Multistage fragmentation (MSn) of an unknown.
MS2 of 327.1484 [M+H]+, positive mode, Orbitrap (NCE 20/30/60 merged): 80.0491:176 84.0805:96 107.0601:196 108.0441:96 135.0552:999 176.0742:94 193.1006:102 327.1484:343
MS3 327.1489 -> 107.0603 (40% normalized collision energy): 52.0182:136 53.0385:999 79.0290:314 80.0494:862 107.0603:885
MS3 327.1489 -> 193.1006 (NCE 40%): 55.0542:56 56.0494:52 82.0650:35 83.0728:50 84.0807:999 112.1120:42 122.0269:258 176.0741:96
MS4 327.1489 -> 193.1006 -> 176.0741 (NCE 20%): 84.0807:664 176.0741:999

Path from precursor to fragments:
C14H23N4O3S+ -(C8H16N2O3S)-> C6H7N2+
C14H23N4O3S+ -(C7H6N2O)-> C7H17N2O2S+ -(H3N)-> C7H14NO2S+
FORMULA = C14H22N4O3S
SMILES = CCc1ncncc1C(=O)NC1CCN(S(=O)(=O)CC)CC1
NAME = N-[1-(ethanesulfonyl)piperidin-4-yl]-4-ethylpyrimidine-5-carboxamide
